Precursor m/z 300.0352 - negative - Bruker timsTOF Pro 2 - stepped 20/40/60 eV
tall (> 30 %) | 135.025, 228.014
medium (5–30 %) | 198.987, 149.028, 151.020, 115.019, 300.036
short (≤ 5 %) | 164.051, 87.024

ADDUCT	[M-H]-
CANDIDATE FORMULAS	C12H12FNO5S (+1.5 ppm), C15H11NO4S (+5.3 ppm), C10H18Cl2NO3P (+7.8 ppm); 53 CHNOPSFCl formulas within 10 ppm
FORMULA	C12H12FNO5S
SMILES	CC(C(=O)O)N(C)S(=O)(=O)c1cc2cc(F)ccc2o1
NAME	2-(N-methyl-5-fluoro-1-benzofuran-2-sulfonamido)propanoic acid
